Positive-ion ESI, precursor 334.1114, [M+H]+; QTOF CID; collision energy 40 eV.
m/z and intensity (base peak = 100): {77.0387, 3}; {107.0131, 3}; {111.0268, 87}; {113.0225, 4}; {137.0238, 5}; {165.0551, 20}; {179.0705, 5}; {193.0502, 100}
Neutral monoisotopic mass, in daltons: 333.1035
Ion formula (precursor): C17H20NO4S+
What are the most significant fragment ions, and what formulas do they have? 193.0502 C10H9O4+, 179.0705 C10H11O3+, 165.0551 C9H9O3+, 137.0238 C7H5O3+, 111.0268 C6H7S+
Peak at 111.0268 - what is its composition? C6H7S+
Going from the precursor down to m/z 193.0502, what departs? C7H11NS
Telltale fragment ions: 77.0387 = phenyl
Molecular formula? C17H19NO4S
Rings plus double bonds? 9
Functional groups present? amide; methoxy; benzene ring; thiophene
Can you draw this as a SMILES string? COc1cc(C(=O)N(C)Cc2sccc2C)cc2c1OCCO2
